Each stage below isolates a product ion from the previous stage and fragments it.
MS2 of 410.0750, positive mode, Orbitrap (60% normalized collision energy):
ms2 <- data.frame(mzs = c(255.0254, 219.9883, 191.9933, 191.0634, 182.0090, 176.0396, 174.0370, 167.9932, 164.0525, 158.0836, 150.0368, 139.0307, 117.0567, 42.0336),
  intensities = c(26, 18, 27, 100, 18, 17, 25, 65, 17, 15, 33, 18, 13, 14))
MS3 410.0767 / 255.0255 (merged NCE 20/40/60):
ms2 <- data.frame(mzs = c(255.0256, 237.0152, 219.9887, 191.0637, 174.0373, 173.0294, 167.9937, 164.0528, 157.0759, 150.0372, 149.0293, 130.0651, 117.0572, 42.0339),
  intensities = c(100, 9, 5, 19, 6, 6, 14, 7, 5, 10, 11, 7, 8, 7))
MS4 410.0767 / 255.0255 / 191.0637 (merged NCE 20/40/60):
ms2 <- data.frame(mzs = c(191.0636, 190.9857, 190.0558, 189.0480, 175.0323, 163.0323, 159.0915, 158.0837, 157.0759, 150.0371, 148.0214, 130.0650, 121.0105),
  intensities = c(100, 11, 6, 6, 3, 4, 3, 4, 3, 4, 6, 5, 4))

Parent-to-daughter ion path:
C18H21ClN3O2S2+, minus C8H10ClN gives C10H11N2O2S2+, minus O2S gives C10H11N2S+
Q: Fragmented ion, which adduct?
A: [M+H]+
Q: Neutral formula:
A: C18H20ClN3O2S2
Q: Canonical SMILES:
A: Cc1cc(-c2c(C)sc(C)c2S(=O)(=O)NCCc2ccc(Cl)cc2)n[nH]1
Q: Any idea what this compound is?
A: N-[2-(4-CHLOROPHENYL)ETHYL]-2,5-DIMETHYL-4-(3-METHYL-1H-PYRAZOL-5-YL)THIOPHENE-3-SULFONAMIDE
